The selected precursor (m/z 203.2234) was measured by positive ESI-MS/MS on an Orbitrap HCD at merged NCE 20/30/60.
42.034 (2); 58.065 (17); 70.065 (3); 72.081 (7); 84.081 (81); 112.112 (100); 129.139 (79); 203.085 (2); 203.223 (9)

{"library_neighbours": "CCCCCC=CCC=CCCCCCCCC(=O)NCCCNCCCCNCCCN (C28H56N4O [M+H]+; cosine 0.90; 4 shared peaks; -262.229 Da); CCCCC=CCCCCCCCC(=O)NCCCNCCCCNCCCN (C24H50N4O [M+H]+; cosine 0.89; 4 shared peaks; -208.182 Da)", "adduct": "[M+H]+", "neutral_mass": "202.2157", "formula": "C10H26N4", "class": "Organic nitrogen compounds > Organonitrogen compounds > Amines", "np_class": "Alkaloids; Ornithine alkaloids", "groups": "primary amine; secondary amine", "smiles": "NCCCNCCCCNCCCN", "name": "spermine", "reported_from": "Vicia faba, Homo sapiens, Glycine max and 6 more"}
